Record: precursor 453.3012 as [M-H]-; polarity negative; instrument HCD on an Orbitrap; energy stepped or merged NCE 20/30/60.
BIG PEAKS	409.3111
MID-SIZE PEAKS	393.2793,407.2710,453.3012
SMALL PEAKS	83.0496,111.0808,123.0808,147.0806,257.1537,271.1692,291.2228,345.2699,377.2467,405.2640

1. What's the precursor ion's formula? C29H41O4-
2. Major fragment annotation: 409.3111 C28H41O2-; 393.2793 C27H37O2-; 271.1692 C18H23O2-; 257.1537 C17H21O2-; 83.0496 C5H7O-
3. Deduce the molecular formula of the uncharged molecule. C29H42O4
4. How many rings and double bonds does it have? 9
5. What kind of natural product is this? Terpenoids; Steroids; Ergostane steroids
6. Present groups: carboxylic acid, ketone, steroid-type tetracycle
7. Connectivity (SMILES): C=C(CCC(C)C1CCC2C3=C(C(=O)CC21C)C1(C)CCC(=O)C(C)C1CC3)C(C)C(=O)O
8. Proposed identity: Antcin A
